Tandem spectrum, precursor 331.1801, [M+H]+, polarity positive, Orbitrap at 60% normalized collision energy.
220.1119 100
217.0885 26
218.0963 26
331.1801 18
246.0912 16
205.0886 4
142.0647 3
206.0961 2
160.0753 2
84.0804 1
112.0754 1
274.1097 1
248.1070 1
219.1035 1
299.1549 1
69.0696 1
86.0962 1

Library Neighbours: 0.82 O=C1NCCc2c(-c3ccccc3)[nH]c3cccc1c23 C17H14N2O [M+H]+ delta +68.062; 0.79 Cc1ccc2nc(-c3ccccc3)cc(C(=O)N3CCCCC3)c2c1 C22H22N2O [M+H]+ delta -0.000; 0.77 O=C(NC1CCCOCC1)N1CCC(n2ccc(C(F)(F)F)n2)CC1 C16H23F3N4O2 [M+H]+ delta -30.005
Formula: C22H22N2O
Groups: amide, benzene ring, pyridine, piperidine
Smiles: Cc1c(-c2ccccc2)nc2ccccc2c1C(=O)N1CCCCC1
